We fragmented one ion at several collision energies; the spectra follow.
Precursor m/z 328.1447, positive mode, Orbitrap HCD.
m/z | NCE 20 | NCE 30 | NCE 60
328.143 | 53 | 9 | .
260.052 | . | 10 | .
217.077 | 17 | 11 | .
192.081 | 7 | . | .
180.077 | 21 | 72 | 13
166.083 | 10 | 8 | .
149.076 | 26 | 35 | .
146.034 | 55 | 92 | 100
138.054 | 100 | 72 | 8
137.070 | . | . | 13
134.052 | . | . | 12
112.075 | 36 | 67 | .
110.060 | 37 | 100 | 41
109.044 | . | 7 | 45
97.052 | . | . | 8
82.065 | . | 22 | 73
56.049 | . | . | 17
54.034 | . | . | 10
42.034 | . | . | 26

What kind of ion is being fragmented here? [M+H]+. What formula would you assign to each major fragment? 217.077 C12H10FN2O+; 180.077 C8H10N3O2+; 149.076 C10H10F+; 146.034 C7H4N3O+; 134.052 C9H7F+; 112.075 C6H10NO+; 110.060 C6H8NO+; 109.044 C7H6F+. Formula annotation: C18H18FN3O2. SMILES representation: CCc1nc(C)c(-c2nc(C3(c4cc(F)ccc4C)CC3)no2)o1.
